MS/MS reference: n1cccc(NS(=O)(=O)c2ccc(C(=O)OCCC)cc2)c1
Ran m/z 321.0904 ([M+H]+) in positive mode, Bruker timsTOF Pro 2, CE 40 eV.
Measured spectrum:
**intense (>30%)** 94.053
**moderate (5-30%)** 67.042; 93.045; 279.044
**faint (<5%)** 197.071
CCS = 184.6
